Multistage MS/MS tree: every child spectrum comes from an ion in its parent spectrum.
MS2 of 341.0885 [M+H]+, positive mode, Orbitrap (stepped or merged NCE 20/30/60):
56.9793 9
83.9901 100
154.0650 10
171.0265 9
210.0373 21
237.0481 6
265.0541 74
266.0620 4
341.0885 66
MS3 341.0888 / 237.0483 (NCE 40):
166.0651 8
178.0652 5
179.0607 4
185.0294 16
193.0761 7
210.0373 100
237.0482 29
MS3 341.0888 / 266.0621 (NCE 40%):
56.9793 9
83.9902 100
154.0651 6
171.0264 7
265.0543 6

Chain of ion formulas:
C17H17N4S2+, minus C3H7S gives C14H10N4S+
FORMULA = C17H16N4S2
SMILES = CCCSCc1nnc2sc(-c3cccc4ccccc34)nn12
